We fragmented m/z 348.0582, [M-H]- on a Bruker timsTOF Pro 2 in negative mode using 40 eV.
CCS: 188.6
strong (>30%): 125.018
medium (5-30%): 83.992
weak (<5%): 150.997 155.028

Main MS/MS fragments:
155.028 C6H7N2OS-; 125.018 C5H5N2S-; 83.992 C3H2NS-
Identify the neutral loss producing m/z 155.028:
C10H8ClNO
Molecular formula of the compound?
C16H16ClN3O2S
In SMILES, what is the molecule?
O=C(Nc1nc2c(s1)COCC2)NC1(c2cccc(Cl)c2)CC1
Q: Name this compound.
3-[1-(3-chlorophenyl)cyclopropyl]-1-{4H,6H,7H-pyrano[4,3-d][1,3]thiazol-2-yl}urea
